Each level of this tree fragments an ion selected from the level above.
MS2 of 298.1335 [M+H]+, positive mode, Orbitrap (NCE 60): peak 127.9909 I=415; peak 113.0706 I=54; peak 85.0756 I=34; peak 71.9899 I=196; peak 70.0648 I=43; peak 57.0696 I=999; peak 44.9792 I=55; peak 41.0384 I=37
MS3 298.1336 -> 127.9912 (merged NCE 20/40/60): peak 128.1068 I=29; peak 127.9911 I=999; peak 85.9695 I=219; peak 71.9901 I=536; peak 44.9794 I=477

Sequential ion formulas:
C12H20N5O2S+ -(C9H18N2O)-> C3H2N3OS+
1. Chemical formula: C12H19N5O2S
2. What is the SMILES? CC(C)(C)C(=O)N1CCN(C(=O)Nc2cnns2)CC1
3. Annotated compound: 4-(2,2-dimethylpropanoyl)-N-(1,2,3-thiadiazol-5-yl)piperazine-1-carboxamide
